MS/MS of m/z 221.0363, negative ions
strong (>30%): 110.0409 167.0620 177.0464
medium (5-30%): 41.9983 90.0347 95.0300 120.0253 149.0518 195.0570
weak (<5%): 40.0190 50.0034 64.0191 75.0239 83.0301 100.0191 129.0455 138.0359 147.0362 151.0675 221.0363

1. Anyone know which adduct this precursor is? [M-H]-
2. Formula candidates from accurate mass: C7H11ClF4O (+0.5 ppm), C8H9F3N2S (-1.2 ppm), C10H7FN2O3 (-2.2 ppm); 9 CHNOPSFCl formulas within 5 ppm
3. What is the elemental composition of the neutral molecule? C10H7FN2O3
4. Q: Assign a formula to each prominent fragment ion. 177.0464 C9H6FN2O-, 149.0518 C8H6FN2-, 41.9983 CNO-
5. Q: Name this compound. 2-(6-fluoro-4-oxo-3,4-dihydroquinazolin-3-yl)acetic acid
6. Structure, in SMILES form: c1(=O)c2cc(F)ccc2ncn1CC(=O)O
7. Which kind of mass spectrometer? Orbitrap ID-X, MSn scans merged into one pseudo-MS2
8. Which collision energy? stepped or merged NCE 15/20/40/60
